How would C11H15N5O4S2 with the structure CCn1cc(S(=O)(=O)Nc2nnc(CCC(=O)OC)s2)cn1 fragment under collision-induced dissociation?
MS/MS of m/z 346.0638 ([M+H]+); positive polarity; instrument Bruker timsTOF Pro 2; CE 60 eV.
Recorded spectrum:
[
mass 67.030 ab 314
mass 69.045 ab 103
mass 70.995 ab 73
mass 72.003 ab 100
mass 83.025 ab 56
mass 83.991 ab 46
mass 93.034 ab 33
mass 94.054 ab 97
mass 95.036 ab 80
mass 95.061 ab 363
mass 97.077 ab 50
mass 99.001 ab 45
mass 111.056 ab 205
mass 127.020 ab 48
mass 130.992 ab 612
mass 159.023 ab 999
]
CCS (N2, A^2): 178.7
